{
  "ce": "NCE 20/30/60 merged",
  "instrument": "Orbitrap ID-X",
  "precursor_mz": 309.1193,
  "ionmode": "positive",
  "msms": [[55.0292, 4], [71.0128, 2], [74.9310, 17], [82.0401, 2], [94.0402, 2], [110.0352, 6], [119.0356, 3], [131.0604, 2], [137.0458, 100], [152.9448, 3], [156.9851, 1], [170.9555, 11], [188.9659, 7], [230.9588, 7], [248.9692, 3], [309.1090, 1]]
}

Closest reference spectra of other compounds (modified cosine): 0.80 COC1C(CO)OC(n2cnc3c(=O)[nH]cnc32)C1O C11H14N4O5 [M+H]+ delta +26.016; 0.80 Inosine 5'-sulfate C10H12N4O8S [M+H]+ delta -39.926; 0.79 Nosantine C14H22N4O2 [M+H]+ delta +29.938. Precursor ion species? [M+H]+. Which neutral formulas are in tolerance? C13H16N4O5 (-0.1 ppm), C12H22FN2O2PS (-1.1 ppm), C8H19F3N4O3S (-3.2 ppm), C14H23ClFO2P (+3.9 ppm), C15H26Cl2S (-3.9 ppm); 22 CHNOPSFCl formulas within 5 ppm. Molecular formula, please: C13H16N4O5. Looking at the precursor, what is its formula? C13H17N4O5+. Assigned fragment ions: 137.0458 C5H5N4O+; 119.0356 C5H3N4+. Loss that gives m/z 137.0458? C8H12O4. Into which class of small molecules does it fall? Nucleosides, nucleotides, and analogues > Purine nucleosides. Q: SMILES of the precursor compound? c1(=O)nc[nH]c2c1ncn2C1OC(CO)C2OC(C)(C)OC21. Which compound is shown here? 2',3'-O-Isopropylideneinosine.
